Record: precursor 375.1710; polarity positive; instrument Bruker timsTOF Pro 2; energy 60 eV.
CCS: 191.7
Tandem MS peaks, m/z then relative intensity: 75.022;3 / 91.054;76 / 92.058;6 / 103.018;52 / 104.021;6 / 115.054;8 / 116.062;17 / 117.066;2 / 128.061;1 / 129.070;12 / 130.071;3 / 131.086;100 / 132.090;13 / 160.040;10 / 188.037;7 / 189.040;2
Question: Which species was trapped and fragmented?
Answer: [M+H]+
Question: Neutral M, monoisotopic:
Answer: 374.1630
Question: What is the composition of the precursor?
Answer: C23H23N2O3+
Question: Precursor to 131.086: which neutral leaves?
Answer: C13H12N2O3
Question: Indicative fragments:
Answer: 91.054 = benzyl/tropylium
Question: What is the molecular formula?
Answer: C23H22N2O3
Question: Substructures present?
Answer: amide, imide, benzene ring
Question: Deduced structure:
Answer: CN1C(=O)c2ccc(C(=O)N(C3CC3)C3CCCc4ccccc43)cc2C1=O
